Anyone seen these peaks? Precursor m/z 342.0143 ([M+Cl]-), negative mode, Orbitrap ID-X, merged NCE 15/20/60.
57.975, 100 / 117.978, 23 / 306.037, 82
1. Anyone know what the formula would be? C13H13N3O2S2
2. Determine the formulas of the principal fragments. 306.037 C13H12N3O2S2-; 117.978 C3H4NS2-; 57.975 CNS-
3. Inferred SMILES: O=c1[nH]c2ccccc2c(=O)n1CCSC1=NCCS1
